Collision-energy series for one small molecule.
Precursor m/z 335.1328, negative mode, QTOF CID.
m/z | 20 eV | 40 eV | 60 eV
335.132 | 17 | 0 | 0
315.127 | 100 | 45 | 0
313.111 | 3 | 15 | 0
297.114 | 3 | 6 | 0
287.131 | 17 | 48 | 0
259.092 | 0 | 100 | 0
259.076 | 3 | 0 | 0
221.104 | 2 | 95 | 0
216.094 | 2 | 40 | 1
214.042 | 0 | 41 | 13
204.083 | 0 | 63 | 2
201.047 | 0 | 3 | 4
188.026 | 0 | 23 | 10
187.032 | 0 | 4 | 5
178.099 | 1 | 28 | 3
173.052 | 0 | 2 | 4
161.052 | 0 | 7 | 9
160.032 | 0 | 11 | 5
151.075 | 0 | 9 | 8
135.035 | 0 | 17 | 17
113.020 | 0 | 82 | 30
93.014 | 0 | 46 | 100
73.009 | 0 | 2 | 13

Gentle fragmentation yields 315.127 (C16H16FN4O2-) as the main ion, while stronger fragmentation makes 93.014 (C6H2F-) the main ion.
1. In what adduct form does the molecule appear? [M-H]-
2. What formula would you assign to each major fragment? 315.127 C16H16FN4O2-, 287.131 C15H16FN4O-, 221.104 C10H13N4O2-, 204.083 C12H11FNO-, 178.099 C9H12N3O-, 113.020 C6H3F2-, 93.014 C6H2F-, 73.009 C6H-
3. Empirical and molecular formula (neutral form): C16H18F2N4O2
4. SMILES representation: COCc1n[nH]c(C2CCCCN2C(=O)c2cc(F)ccc2F)n1
